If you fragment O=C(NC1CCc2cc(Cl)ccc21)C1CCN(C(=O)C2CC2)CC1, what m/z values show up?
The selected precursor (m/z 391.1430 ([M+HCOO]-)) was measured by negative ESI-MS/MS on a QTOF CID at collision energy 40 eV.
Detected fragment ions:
84.046 = 12 C4H6NO-
149.016 = 100 C9H6Cl-
152.107 = 23 C9H14NO-
195.113 = 40 C10H15N2O2-
260.081 = 3
291.084 = 3
345.137 = 79 C19H22ClN2O2-
CCS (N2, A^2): 201.4
